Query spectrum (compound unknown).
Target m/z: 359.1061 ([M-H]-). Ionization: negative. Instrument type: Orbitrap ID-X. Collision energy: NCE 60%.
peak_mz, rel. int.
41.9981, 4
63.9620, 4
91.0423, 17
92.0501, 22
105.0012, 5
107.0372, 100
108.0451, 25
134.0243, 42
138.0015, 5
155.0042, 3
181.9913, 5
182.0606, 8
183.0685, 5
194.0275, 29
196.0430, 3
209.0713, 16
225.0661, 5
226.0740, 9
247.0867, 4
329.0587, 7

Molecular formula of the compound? C18H20N2O4S. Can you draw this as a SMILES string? CCOc1ccccc1NC(=O)c1ccccc1NS(=O)(=O)C1CC1.
